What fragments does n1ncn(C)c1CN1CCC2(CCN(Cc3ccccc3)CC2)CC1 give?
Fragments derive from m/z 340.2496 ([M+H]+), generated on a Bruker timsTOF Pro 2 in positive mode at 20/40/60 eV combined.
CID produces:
91.0551 (I=43) C7H7+
110.0978 (I=2) C7H12N+
122.0977 (I=4) C8H12N+
124.1132 (I=8) C8H14N+
138.1288 (I=2) C9H16N+
150.1290 (I=4) C10H16N+
152.1446 (I=10) C10H18N+
165.1398 (I=4) C10H17N2+
167.1558 (I=6) C10H19N2+
200.1447 (I=6) C14H18N+
226.1604 (I=2) C16H20N+
233.1773 (I=4) C13H21N4+
257.2024 (I=83) C17H25N2+
340.2511 (I=100) C20H30N5+
CCS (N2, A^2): 191.6
